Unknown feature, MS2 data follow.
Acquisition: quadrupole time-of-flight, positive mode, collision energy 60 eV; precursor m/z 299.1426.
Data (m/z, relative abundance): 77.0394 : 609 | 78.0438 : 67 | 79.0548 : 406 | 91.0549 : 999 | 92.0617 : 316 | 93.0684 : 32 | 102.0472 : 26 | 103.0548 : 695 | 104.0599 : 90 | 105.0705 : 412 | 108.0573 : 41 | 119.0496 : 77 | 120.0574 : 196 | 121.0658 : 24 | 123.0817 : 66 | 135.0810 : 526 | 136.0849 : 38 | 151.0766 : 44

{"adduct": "[M+H]+", "formula": "C14H22N2O3S", "smiles": "COc1cc(C)c(S(=O)(=O)N2CCCC(N)C2)c(C)c1"}
